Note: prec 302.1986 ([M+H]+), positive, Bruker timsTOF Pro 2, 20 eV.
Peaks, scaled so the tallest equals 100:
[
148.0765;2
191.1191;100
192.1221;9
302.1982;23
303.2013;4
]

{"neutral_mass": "301.1903", "precursor_ion": "C16H24N5O+", "formula": "C16H23N5O", "rdbe": "8", "smiles": "CCc1nnc(CN2CCN(c3ccc(O)cc3)CC2)n1C"}
